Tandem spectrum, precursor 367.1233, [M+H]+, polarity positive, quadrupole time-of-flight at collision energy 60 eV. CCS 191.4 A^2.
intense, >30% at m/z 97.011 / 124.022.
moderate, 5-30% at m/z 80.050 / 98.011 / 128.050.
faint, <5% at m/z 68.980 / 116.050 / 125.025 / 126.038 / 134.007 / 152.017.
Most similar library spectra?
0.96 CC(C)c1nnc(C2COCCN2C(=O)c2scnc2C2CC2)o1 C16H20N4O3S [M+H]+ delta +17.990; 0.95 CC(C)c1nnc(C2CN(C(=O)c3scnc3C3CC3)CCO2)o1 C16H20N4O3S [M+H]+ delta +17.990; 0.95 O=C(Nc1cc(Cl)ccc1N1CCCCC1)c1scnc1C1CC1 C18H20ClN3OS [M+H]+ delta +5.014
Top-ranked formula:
C19H18N4O2S
Assign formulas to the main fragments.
152.017 C7H6NOS+, 128.050 C9H6N+, 124.022 C6H6NS+
Detected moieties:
amide, benzene ring, pyridine, thiazole
2D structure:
C1CC1c1ncsc1C(=O)Nc1cc(C(=O)NCC)c2ccccc2n1
